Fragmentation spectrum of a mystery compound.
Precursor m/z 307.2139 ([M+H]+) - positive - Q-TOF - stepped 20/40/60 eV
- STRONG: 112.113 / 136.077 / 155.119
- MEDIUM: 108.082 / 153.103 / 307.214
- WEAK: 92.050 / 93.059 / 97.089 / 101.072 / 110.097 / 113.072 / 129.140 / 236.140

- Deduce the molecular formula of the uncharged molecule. C16H26N4O2
- Please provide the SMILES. Cc1cc(C)c(CNC(=O)NC(C)CN2CCCC2)c(=O)[nH]1
